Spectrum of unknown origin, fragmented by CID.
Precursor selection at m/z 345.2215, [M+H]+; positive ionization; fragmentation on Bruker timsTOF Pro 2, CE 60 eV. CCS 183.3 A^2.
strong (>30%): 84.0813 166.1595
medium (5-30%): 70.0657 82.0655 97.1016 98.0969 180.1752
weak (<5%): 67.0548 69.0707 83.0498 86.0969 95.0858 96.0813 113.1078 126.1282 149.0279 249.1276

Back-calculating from [M+H]+, 345.2215 - 1.0073 yields a neutral mass of 344.2142 Da.
Formula: C17H32N2O3S, +2.5 ppm, RDBE 3 (one of 25 candidates at 10 ppm).
Formulas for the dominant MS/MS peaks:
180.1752 C12H22N+, loss of C5H11NO3S
166.1595 C11H20N+, loss of C6H13NO3S
98.0969 C6H12N+, loss of C11H21NO3S
84.0813 C5H10N+, loss of C12H23NO3S
70.0657 C4H8N+, loss of C13H25NO3S; pyrrolinium (proline/pyrrolidine immonium)
Hence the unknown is O=S(=O)(CC1CCOC1)NCC1CCCN1CC1CCCCC1, corresponding to C17H32N2O3S.
